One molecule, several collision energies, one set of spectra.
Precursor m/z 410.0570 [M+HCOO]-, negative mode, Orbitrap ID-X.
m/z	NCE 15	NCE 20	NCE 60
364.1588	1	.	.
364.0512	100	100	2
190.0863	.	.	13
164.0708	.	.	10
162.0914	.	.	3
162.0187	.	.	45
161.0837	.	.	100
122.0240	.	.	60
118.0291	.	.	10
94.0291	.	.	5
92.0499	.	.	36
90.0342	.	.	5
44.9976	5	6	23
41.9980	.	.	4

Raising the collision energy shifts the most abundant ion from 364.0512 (C18H16Cl2NO3-) to 161.0837 (C10H11NO-).
Which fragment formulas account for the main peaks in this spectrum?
364.0512 C18H16Cl2NO3-, 190.0863 C11H12NO2-, 164.0708 C9H10NO2-, 162.0187 C8H4NO3-, 161.0837 C10H11NO-, 118.0291 C7H4NO-, 92.0499 C6H6N-, 44.9976 CHO2-
Which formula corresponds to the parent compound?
C18H17Cl2NO3
Suggested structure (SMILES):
CC(C)C(=O)Nc1cccc(C(=O)OCc2ccc(Cl)c(Cl)c2)c1
